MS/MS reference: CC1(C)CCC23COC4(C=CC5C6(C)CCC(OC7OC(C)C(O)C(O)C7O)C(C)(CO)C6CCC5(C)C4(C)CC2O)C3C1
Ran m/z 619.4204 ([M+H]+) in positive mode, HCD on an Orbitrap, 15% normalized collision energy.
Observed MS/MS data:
strong (>30%): 437.3409 [C30H45O2+] 455.3513 [C30H47O3+]
medium (5-30%): 187.1476 [C14H19+] 233.1893 [C16H25O+] 397.3104 [C27H41O2+] 407.3302 [C29H43O+] 419.3296 [C30H43O+] 425.3412 [C29H45O2+]
weak (<5%): 75.0439 [C3H7O2+]
